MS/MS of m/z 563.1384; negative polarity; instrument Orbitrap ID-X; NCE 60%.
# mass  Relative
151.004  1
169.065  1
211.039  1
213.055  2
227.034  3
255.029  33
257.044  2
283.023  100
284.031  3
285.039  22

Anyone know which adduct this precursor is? [M-H]-
Formula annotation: C26H28O14
Structure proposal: CC1OC(Oc2cc(O)c3c(=O)c(OC4OCC(O)C(O)C4O)c(-c4ccc(O)cc4)oc3c2)C(O)C(O)C1O
What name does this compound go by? Kaenpferol 3-xyloside 7-rhamnoside
Reported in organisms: Vicia faba, Lotus tenuis, Lotus hirsutus, Lotus edulis
